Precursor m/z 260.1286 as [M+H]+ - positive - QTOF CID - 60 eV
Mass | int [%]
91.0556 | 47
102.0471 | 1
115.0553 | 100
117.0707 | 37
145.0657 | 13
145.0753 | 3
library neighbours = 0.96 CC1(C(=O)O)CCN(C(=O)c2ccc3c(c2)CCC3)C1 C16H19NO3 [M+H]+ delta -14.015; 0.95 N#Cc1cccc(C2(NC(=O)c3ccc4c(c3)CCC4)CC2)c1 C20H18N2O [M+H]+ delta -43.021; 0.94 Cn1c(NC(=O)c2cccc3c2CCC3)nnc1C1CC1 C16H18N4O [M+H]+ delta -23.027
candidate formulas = C7H19ClFN5O2 (+0.7 ppm), C6H19FN5O3P (+1.4 ppm), C15H17NO3 (+1.9 ppm), C13H14FN5 (-7.7 ppm); 13 CHNOPSFCl formulas within 10 ppm
formula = C15H17NO3
smiles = O=C(O)C1CCN(C(=O)c2ccc3c(c2)CCC3)C1
name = 1-(2,3-dihydro-1H-indene-5-carbonyl)pyrrolidine-3-carboxylic acid
